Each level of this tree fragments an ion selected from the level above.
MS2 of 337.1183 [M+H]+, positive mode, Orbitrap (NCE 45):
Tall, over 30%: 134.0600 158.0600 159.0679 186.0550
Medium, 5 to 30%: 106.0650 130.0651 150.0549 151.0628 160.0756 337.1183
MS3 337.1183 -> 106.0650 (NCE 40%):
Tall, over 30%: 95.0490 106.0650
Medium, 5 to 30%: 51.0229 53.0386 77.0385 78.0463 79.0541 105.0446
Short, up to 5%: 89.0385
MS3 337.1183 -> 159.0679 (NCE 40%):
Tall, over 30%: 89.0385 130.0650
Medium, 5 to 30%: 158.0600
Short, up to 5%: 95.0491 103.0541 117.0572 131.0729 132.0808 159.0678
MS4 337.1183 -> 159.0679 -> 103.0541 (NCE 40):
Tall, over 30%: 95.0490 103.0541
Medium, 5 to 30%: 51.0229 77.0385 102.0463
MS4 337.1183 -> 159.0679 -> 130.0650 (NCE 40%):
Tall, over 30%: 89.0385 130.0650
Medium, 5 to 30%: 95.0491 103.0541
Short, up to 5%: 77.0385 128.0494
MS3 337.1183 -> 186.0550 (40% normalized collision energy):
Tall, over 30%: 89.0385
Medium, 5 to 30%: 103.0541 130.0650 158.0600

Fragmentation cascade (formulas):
C19H17N2O4+ -(C12H9NO4)-> C7H8N+
C19H17N2O4+ -(C9H8NO3)-> C10H9NO+ -(C2H2NO)-> C8H7+
C19H17N2O4+ -(C9H8NO3)-> C10H9NO+ -(CHO)-> C9H8N+
C19H17N2O4+ -(C8H9NO2)-> C11H8NO2+
{"formula": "C19H16N2O4", "smiles": "Cn1c(=O)cc(C(=O)Nc2ccc3c(c2)OCCO3)c2ccccc21", "name": "CeMMEC13"}
